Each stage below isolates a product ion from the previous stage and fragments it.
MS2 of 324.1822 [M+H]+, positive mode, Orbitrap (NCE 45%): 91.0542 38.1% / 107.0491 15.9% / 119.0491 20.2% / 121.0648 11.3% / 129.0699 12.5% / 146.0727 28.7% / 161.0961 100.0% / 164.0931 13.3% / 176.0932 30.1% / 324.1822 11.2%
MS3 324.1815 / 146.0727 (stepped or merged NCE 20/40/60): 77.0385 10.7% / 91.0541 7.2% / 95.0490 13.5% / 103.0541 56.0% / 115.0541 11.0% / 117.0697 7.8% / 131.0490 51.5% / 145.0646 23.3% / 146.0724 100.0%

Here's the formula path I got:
C18H22N5O+, minus C8H12N5 gives C10H10O+
Formula: C18H21N5O
Smiles: C1CCN(c2nc(C)nc3c2cnn3C)C1c1cccc(OC)c1
